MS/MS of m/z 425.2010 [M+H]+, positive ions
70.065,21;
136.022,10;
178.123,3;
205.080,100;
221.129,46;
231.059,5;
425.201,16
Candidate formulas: C14H30FN8O2PS (+0.7 ppm), C23H28N4O2S (+1.0 ppm), C15H24F4N8O2 (-5.0 ppm); 70 CHNOPSFCl formulas within 5 ppm. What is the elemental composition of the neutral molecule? C23H28N4O2S. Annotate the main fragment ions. 221.129 C12H17N2O2+, 205.080 C11H13N2S+, 70.065 C4H8N+. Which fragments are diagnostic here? 70.065 = pyrrolinium (proline/pyrrolidine immonium). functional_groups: tertiary amine; urea; benzene ring; pyrrolidine; thiazole. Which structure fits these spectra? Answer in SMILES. CN(C)CCOc1cccc(CNC(=O)N2CCCC2c2nc3ccccc3s2)c1. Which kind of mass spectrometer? Orbitrap ID-X. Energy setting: 20% (normalized).
